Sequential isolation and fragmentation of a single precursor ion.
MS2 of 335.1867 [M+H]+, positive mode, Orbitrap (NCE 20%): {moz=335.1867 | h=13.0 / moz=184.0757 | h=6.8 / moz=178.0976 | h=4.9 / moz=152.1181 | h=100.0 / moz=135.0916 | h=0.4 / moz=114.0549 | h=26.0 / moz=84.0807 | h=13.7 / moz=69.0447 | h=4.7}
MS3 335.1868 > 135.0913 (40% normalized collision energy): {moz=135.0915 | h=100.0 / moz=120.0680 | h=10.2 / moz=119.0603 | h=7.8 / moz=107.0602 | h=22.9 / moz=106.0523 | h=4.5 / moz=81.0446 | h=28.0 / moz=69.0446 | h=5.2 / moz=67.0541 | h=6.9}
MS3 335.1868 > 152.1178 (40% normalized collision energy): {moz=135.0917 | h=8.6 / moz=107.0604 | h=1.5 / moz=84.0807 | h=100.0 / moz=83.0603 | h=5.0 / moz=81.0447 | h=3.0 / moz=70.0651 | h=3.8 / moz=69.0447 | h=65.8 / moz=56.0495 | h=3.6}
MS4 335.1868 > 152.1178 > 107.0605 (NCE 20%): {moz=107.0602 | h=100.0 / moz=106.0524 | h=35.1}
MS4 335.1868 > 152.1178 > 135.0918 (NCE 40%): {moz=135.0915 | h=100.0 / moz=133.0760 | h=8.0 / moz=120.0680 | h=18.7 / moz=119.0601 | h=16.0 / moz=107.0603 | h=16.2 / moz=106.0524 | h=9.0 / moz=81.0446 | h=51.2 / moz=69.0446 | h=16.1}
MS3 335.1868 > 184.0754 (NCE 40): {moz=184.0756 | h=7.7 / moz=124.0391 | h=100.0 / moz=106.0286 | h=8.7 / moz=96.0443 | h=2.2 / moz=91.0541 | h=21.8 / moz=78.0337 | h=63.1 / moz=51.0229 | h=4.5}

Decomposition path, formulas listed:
C20H23N4O+ -(C12H12N2O)-> C8H11N2+
C20H23N4O+ -(C12H9NO)-> C8H14N3+ -(C2H7N)-> C6H7N2+
C20H23N4O+ -(C12H9NO)-> C8H14N3+ -(H3N)-> C8H11N2+
C20H23N4O+ -(C8H13N3)-> C12H10NO+
What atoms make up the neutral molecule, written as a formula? C20H22N4O
Structure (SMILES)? O=C(c1ccc(Cc2ccccc2)[nH]1)N1CCCCC1c1ncc[nH]1
